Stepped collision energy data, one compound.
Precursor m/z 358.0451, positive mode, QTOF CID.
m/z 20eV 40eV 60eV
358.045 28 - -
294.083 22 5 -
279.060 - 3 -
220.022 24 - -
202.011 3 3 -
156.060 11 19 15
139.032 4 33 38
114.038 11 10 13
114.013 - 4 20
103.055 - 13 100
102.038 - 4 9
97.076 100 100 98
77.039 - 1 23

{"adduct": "[M+H]+", "fragments": "139.032 C6H7N2S+; 114.013 C3H4N3S+; 103.055 C8H7+; 77.039 C6H5+", "formula": "C14H16ClN3O2S2", "smiles": "CC(c1cccc(Cl)c1)S(=O)(=O)c1nnc(N2CCCC2)s1"}
